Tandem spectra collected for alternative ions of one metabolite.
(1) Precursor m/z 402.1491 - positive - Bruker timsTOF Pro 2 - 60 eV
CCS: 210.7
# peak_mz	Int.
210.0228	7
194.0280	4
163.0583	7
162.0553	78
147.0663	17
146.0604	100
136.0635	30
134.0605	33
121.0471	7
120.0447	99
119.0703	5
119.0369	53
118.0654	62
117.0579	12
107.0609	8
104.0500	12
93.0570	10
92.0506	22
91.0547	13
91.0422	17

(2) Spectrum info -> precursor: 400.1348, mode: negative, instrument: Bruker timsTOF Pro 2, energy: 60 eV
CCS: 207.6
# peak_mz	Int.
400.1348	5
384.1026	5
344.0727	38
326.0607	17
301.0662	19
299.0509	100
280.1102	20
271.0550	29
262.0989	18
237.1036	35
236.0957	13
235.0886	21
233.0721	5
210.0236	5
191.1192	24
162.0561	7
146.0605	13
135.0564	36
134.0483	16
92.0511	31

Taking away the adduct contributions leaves 401.1418 from 402.1491 as [M+H]+, 401.1421 from 400.1348 as [M-H]-.
{"formula": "C20H23N3O4S", "fragments": "from the [M-H]- precursor, 344.0727 C16H14N3O4S-, 299.0509 C15H11N2O3S-, 271.0550 C14H11N2O2S-, 135.0564 C7H7N2O-, 92.0511 C6H6N-", "smiles": "CC(C)(C)NC(=O)c1ccc(NS(=O)(=O)c2ccc3c(c2)CCC(=O)N3)cc1"}
